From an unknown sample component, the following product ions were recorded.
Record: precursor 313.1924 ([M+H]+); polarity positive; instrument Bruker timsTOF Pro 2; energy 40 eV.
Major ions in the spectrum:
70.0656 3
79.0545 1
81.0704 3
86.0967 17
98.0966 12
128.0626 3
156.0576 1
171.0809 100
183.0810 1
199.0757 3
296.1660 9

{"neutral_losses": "H3N (ammonia) to 296.1660", "formula": "C19H24N2O2", "groups": "amide; methoxy; secondary amine; benzene ring; pyrrolidine", "smiles": "COc1ccc2cccc(CC(=O)NC3CCNC3(C)C)c2c1"}
